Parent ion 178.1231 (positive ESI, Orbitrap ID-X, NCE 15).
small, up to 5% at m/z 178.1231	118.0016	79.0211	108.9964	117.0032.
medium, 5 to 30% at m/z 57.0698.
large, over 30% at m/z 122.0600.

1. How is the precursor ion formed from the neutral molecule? [M+H]+
2. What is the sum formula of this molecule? C11H15NO
3. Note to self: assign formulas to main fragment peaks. 122.0600 C7H8NO+; 57.0698 C4H9+
4. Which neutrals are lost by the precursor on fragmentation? C4H8 (butene) to 122.0600
5. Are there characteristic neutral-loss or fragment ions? 57.0698 = butyl cation
6. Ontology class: Benzenoids > Benzene and substituted derivatives
7. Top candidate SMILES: CC(C)(C)[N+]([O-])=Cc1ccccc1
8. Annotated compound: n-tert-butyl-alpha-phenylnitrone
